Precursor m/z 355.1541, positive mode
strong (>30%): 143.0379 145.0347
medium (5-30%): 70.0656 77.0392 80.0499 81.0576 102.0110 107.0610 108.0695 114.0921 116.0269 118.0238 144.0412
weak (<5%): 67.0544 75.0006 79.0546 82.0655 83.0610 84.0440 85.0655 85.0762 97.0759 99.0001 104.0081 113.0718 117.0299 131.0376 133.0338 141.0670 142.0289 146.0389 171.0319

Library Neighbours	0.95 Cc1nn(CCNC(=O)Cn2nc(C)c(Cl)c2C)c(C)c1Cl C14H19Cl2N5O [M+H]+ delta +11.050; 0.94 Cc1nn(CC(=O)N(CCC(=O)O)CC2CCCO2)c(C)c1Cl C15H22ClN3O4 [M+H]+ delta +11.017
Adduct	[M+H]+
Formula	C16H23ClN4O3
Fragments	143.0379 C6H8ClN2+; 81.0576 C5H7N+; 80.0499 C5H6N+; 77.0392 C6H5+; 70.0656 C4H8N+
Name	2-(4-chloro-3,5-dimethyl-1H-pyrazol-1-yl)-N-[1-(oxan-4-yl)-2-oxopyrrolidin-3-yl]acetamide
Smiles	Cc1nn(CC(=O)NC2CCN(C3CCOCC3)C2=O)c(C)c1Cl
Instrument	Bruker timsTOF Pro 2
Collision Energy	60 eV
Ccs	184.2
